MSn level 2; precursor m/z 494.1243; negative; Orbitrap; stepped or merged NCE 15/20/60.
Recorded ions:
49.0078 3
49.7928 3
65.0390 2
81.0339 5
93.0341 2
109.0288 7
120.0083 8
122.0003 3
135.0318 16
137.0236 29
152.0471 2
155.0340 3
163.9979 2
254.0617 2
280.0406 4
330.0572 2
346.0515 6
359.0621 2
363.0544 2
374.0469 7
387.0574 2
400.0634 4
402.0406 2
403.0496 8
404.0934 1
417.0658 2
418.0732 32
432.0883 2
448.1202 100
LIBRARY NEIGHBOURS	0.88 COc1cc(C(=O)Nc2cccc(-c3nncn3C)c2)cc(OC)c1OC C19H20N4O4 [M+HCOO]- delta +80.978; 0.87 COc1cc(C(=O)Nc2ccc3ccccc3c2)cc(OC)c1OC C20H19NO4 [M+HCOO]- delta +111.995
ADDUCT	[M+HCOO]-
FORMULA	C25H20FNO6
PRECURSOR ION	C26H21FNO8-
SMILES	COc1cc(C(=O)Nc2ccc3oc(-c4ccccc4F)cc(=O)c3c2)cc(OC)c1OC
